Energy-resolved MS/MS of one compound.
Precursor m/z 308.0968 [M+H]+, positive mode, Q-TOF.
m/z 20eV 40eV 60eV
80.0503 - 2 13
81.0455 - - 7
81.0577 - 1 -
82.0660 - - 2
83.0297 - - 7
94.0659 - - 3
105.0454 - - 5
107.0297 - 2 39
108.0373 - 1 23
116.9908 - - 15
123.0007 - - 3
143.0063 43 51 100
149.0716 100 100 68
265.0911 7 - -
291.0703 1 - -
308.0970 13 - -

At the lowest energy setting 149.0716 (C8H9N2O+) is the base peak; at the highest, 143.0063 (C7H5ClF+) is.
{"fragments": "149.0716 C8H9N2O+, 143.0063 C7H5ClF+, 108.0373 C7H5F+, 107.0297 C7H4F+", "formula": "C15H15ClFN3O", "smiles": "Cn1nc(C(=O)NCc2ccc(F)c(Cl)c2)cc1C1CC1", "name": "N-[(3-chloro-4-fluorophenyl)methyl]-5-cyclopropyl-1-methyl-1H-pyrazole-3-carboxamide"}
